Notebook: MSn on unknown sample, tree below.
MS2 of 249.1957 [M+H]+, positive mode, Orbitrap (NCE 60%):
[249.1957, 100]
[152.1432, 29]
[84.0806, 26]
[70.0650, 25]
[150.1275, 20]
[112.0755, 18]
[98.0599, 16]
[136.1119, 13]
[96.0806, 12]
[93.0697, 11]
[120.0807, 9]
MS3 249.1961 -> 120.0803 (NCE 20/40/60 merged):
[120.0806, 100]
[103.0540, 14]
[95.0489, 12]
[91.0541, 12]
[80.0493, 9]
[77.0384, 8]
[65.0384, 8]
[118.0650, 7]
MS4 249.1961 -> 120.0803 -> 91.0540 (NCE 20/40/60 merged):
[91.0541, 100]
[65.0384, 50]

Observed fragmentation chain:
C15H25N2O+ -(C7H15NO)-> C8H10N+ -(CH3N)-> C7H7+
Assigned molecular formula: C15H24N2O. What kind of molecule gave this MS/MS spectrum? Lupin alkaloids / Matrine alkaloids. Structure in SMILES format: O=C1CCCC2C3CCCN4CCCC(CN12)C34. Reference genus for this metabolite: Sophora.
